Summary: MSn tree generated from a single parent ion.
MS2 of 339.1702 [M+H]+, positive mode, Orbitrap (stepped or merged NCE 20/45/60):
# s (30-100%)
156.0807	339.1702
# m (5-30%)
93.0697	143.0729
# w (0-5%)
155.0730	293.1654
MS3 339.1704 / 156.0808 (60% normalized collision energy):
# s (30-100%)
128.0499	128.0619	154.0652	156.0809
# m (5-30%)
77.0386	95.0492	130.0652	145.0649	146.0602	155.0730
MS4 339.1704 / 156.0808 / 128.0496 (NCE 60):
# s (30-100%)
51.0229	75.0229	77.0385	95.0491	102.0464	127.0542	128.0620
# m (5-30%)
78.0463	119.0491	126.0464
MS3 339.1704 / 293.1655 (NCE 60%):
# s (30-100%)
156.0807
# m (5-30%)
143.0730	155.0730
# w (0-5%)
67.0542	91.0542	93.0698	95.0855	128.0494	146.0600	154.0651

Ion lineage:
C20H23N2O3+, minus C9H13NO3 gives C11H10N+, minus C2H4 gives C9H6N+
C20H23N2O3+, minus CH2O2 gives C19H21N2O+
FORMULA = C20H22N2O3
SMILES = O=C(O)C12CCC(C(=O)NCCc3cnc4ccccc4c3)(CC1)C2
